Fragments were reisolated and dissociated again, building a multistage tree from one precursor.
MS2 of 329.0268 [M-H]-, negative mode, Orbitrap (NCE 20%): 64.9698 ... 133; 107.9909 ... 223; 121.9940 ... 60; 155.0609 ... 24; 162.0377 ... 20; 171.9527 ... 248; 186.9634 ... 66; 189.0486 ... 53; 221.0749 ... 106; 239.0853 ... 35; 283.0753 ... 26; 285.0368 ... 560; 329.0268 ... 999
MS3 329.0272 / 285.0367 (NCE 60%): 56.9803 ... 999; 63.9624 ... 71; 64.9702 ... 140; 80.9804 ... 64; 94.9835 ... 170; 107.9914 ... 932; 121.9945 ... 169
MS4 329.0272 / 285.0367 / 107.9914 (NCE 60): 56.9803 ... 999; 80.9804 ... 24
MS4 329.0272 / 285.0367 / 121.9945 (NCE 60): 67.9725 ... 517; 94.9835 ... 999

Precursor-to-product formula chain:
C12H13N2O5S2-, minus CO2 gives C11H13N2O3S2-, minus C6H11NO3S gives C5H2NS-
1. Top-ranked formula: C12H14N2O5S2
2. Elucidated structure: COC1(C(=O)O)CCN(S(=O)(=O)c2ccc(C#N)s2)CC1
